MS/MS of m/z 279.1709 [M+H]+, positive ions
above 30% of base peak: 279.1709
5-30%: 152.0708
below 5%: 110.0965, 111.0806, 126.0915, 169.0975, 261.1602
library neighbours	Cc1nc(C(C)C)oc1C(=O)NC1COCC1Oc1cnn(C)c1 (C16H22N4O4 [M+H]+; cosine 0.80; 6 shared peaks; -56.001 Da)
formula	C15H22N2O3
fragments	261.1602 C15H21N2O2+; 152.0708 C8H10NO2+; 111.0806 C7H11O+
neutral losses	H2O (water) to 261.1602
smiles	O=C(NC1CCOC1C1CC1)c1oc(C(C)C)nc1C
instrument	Orbitrap ID-X
collision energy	NCE 20
